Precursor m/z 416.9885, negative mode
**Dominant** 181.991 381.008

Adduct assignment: [M+Cl]-
Formula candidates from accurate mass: C16H12ClFN2O4S (+0.2 ppm), C10H7F4N6O4P (-3.0 ppm), C12H14O12S (-3.9 ppm), C14H17ClFO5PS (-4.2 ppm), C7H11ClF4N8S2 (+4.8 ppm); 107 CHNOPSFCl formulas within 5 ppm
What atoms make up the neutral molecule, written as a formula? C16H12ClFN2O4S
Structural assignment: CC(C(=O)Nc1ccc(F)c(Cl)c1)N1C(=O)c2ccccc2S1(=O)=O
Instrument: Orbitrap ID-X
Collision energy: NCE 15
